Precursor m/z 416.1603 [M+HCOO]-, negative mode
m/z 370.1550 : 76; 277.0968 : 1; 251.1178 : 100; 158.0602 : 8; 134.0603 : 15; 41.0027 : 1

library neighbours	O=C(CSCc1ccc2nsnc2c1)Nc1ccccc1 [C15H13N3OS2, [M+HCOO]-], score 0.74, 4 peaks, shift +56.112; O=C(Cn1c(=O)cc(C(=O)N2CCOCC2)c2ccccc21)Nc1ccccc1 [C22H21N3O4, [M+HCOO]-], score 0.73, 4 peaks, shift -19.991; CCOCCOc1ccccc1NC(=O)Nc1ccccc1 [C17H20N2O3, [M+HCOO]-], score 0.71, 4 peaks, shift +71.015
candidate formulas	C18H21F4N3O (+0.1 ppm), C18H22ClN7 (-1.1 ppm), C23H21N3O2 (-3.4 ppm), C14H28F2N3O2PS (+3.5 ppm); 36 CHNOPSFCl formulas within 5 ppm
formula	C23H21N3O2
smiles	c1ccc(N2C(=O)c3ccccc3NC2(C)CC(=O)Nc2ccccc2)cc1
name	2-(2-Methyl-4-oxo-3-phenyl-1,2,3,4-tetrahydro-2-quinazolinyl)-N-phenylacetamide
instrument	Orbitrap ID-X
collision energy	NCE 15%
